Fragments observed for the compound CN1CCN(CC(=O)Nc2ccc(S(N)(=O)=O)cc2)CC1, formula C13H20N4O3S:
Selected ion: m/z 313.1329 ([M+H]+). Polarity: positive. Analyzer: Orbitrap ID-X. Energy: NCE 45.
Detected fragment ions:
Product m/z,RA
42.034,30
58.065,22
70.065,1000
98.083,81
113.107,934
313.133,20
